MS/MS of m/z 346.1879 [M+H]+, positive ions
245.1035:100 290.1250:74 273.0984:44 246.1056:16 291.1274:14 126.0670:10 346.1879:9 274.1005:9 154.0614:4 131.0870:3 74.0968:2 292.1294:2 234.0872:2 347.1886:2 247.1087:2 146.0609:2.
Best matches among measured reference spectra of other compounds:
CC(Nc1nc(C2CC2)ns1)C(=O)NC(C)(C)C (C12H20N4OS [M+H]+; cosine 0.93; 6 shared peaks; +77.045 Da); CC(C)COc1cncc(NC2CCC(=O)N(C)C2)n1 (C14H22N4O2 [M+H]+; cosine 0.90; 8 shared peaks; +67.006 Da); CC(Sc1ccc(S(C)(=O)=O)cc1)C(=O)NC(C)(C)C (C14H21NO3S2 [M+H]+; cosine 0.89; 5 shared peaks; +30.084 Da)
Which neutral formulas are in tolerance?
C9H25ClFN9O2 (+0.7 ppm), C17H23N5O3 (+1.5 ppm), C14H24F5N3O (-9.6 ppm); 37 CHNOPSFCl formulas within 10 ppm
Give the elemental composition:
C17H23N5O3
Calculated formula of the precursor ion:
C17H24N5O3+
From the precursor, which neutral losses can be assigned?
C4H8 (butene) to 290.1250
What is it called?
N-tert-butyl-2-[(5-methyl-6-oxo-1-phenyl-1,4,5,6-tetrahydro-1,2,4-triazin-3-yl)formamido]acetamide
Structure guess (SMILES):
C1(=O)C(C)NC(C(=O)NCC(=O)NC(C)(C)C)=NN1c1ccccc1
Instrument:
Bruker timsTOF Pro 2
Collision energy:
20 eV
Collision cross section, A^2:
189.4
